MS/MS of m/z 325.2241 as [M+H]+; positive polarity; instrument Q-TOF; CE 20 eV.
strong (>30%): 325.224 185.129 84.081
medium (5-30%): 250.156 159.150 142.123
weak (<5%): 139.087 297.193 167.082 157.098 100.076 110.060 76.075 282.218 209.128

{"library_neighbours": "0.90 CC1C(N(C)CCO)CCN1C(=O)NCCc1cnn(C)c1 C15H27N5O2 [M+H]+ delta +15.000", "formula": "C16H28N4O3", "fragments": "250.156 C13H20N3O2+, 185.129 C9H17N2O2+, 159.150 C8H19N2O+, 142.123 C8H16NO+, 84.081 C5H10N+", "groups": "alcohol; tertiary amine; urea; pyrrolidine", "smiles": "Cc1noc(C(C)C)c1NC(=O)N1CCC(N(C)CCO)C1C"}
